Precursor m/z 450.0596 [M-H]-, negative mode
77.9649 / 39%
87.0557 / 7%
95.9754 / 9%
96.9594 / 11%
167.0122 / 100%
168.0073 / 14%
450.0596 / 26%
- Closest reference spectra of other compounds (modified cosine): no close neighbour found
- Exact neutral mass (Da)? 451.0677
- Formulas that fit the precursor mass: C19H10FN7O6 (-1.7 ppm), C13H18ClN7O7S (-1.8 ppm), C17H18ClN7O2S2 (+3.7 ppm); 166 CHNOPSFCl formulas within 5 ppm
- Formula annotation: C13H18ClN7O7S
- Determine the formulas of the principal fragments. 96.9594 HO4S-, 95.9754 H2NO3S-, 87.0557 C3H7N2O-, 77.9649 NO2S-
- Any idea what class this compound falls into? Purine nucleosides
- Compound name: Ascamycin
- Give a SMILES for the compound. CC(N)C(=O)NS(=O)(=O)OCC1OC(n2cnc3c(N)nc(Cl)nc32)C(O)C1O
- Most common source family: Streptomycetaceae
- Which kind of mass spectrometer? Orbitrap ID-X
- Which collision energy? NCE 20/45/60 merged
